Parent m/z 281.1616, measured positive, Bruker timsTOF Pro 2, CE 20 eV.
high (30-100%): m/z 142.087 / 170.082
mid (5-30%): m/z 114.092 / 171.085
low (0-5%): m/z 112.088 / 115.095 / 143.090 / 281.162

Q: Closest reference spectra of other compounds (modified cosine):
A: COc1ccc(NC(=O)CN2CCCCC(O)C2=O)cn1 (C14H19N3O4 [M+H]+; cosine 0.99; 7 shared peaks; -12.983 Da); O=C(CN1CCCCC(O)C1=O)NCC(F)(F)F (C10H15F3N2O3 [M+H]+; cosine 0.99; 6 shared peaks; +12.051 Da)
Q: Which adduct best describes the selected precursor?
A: [M+H]+
Q: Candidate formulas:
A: C13H20N4O3 (+2.8 ppm), C8H21ClN8O (+5.8 ppm), C13H20F4N2 (-6.9 ppm), C12H24O7 (+7.6 ppm); 12 CHNOPSFCl formulas within 10 ppm
Q: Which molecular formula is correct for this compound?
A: C13H20N4O3
Q: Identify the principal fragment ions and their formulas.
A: 170.082 C8H12NO3+; 142.087 C7H12NO2+; 114.092 C6H12NO+
Q: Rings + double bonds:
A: 6
Q: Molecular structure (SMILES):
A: C1CCN(CC(=O)Nc2cnn(C)c2C)C(=O)C(O)C1
